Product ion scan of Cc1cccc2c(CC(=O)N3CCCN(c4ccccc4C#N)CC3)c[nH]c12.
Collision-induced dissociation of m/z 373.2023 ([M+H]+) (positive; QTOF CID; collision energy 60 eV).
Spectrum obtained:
[91.0547, 3.0]
[115.0546, 4.8] [C9H7+]
[128.0503, 2.1] [C9H6N+]
[129.0577, 2.3] [C9H7N+]
[131.0606, 5.5] [C8H7N2+]
[142.0656, 5.3] [C10H8N+]
[143.0728, 8.8] [C10H9N+]
[144.0813, 100.0] [C10H10N+]
[159.0924, 3.1] [C10H11N2+]
